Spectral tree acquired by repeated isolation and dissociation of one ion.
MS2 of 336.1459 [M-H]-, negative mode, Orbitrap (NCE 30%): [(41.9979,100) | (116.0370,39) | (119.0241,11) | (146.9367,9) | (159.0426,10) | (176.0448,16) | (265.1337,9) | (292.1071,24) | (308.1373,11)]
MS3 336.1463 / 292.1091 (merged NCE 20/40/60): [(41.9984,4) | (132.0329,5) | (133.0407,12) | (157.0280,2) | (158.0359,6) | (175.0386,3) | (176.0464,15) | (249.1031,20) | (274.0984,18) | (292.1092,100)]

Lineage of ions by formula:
C18H18N5O2-, minus CH4N2 gives C17H14N3O2-
{"formula": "C18H19N5O2", "smiles": "CC(C)(C)c1ccc(Oc2nnnn2-c2ccc(C(N)=O)cc2)cc1"}
